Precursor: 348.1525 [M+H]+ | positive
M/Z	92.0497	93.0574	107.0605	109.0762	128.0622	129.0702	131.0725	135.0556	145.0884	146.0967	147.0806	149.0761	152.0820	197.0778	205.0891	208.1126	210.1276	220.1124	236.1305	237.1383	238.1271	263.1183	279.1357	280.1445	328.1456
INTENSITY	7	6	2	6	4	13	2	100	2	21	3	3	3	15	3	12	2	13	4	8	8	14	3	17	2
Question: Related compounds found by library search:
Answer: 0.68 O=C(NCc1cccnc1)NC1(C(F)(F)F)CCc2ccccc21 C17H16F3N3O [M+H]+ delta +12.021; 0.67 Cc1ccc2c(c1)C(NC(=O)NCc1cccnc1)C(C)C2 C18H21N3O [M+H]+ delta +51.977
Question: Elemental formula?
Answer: C18H19F2N3O2
Question: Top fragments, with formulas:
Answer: 280.1445 C17H18N3O+, 263.1183 C17H15N2O+, 197.0778 C11H11F2O+, 146.0967 C10H12N+, 135.0556 C7H7N2O+, 129.0702 C10H9+, 93.0574 C6H7N+, 92.0497 C6H6N+
Question: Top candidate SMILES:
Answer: O=C(NCc1cccnc1)NC1CCCc2cc(OC(F)F)ccc21
Question: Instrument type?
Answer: Bruker timsTOF Pro 2
Question: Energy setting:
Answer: 40 eV
Question: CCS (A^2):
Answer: 171.2
